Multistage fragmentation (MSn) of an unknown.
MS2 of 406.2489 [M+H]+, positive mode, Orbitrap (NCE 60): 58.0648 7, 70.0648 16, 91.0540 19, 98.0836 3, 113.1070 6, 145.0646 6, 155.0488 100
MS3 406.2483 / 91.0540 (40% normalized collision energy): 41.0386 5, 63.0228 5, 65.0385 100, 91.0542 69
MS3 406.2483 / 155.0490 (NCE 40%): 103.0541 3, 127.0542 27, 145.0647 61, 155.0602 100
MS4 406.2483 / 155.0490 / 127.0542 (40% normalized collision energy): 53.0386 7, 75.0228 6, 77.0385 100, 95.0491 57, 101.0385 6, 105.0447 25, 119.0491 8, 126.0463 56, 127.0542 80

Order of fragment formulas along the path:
C25H32N3O2+, minus C18H25N3O2 gives C7H7+
C25H32N3O2+, minus C14H25N3O gives C11H7O+, minus CO gives C10H7+
Question: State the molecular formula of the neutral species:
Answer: C25H31N3O2
Question: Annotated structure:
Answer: CN1CCN(CC#CCOC2CCN(C(=O)c3cccc4ccccc34)CC2)CC1
Question: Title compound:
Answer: 1-methyl-4-(4-{[1-(naphthalene-1-carbonyl)piperidin-4-yl]oxy}but-2-yn-1-yl)piperazine
